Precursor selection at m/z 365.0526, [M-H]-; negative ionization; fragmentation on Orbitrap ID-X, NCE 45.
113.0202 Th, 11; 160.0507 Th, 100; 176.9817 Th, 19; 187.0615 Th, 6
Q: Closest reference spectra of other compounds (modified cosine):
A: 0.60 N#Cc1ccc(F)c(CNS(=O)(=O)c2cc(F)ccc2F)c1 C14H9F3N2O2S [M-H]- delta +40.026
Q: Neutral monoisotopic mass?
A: 366.0598
Q: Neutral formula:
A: C15H12F2N4O3S
Q: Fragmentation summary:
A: 113.0202 C6H3F2-
Q: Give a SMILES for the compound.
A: O=c1c2c(nc3cc[nH]n13)CCN(S(=O)(=O)c1cc(F)cc(F)c1)C2
